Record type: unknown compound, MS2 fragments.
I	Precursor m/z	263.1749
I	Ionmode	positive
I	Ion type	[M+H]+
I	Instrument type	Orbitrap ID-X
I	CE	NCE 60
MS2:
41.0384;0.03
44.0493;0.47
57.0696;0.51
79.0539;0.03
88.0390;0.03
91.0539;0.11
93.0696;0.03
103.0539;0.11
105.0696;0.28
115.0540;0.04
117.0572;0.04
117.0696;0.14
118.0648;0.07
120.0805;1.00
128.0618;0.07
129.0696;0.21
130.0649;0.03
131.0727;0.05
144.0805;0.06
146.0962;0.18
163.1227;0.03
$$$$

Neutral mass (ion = [M+H]+): 263.1749 - 1.0073 = 262.1676 Da.
There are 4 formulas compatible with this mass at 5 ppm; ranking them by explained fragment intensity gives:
C15H22N2O2 -1.9 ppm, 100%
C8H19FN8O +4.0 ppm, 55%
C8H22N8S -4.5 ppm, 30%
No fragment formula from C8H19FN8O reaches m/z 88.0390, yet C15H22N2O2 explains it as C3H6NO2+.
Final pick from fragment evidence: C15H22N2O2, at -1.9 ppm, RDBE 6.
Explaining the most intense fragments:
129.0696 C10H9+, loss of C5H14N2O2
120.0805 C8H10N+, loss of C7H13NO2
105.0696 C8H9+, loss of C7H14N2O2
57.0696 C4H9+, loss of C11H14N2O2; butyl cation
44.0493 C2H6N+, loss of C13H17NO2
Conclusion: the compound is CC(C)(C)OC(=O)N1CCNC(c2ccccc2)C1, formula C15H22N2O2.
Record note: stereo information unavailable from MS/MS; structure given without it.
